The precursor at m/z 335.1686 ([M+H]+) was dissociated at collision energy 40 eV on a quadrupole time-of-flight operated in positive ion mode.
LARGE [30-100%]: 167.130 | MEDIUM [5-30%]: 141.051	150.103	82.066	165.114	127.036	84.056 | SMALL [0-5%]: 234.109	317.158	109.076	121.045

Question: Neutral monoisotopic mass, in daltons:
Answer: 334.1605
Question: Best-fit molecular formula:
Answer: C17H20F2N4O
Question: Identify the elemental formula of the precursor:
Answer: C17H21F2N4O+
Question: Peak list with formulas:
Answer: 165.114 C8H13N4+; 150.103 C8H12N3+; 141.051 C8H7F2+; 127.036 C7H5F2+; 82.066 C5H8N+
Question: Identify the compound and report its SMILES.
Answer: Cn1cnnc1C1CCN(C(=O)CCc2ccc(F)c(F)c2)CC1
